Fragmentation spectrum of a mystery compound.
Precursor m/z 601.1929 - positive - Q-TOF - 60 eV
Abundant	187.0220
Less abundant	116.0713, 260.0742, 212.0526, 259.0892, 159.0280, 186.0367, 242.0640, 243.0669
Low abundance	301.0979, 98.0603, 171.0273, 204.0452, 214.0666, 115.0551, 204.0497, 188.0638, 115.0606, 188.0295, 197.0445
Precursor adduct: [2M+H]+. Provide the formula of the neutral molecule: C16H16N2O2S. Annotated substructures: amide; benzene ring; thiophene. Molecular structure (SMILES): CC(=O)N1CC(NC(=O)c2cscc2-c2ccccc2)C1. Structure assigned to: N-(1-acetylazetidin-3-yl)-4-phenylthiophene-3-carboxamide.
